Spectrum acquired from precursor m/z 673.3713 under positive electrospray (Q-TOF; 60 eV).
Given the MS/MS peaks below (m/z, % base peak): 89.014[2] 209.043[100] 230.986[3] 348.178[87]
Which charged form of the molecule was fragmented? [2M+Na]+
Monoisotopic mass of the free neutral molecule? 325.1903
What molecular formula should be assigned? C18H23N5O
Q: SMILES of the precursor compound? CC(C)C1N(C(=O)Nc2ccc(-n3cccn3)nc2)CC12CCC2
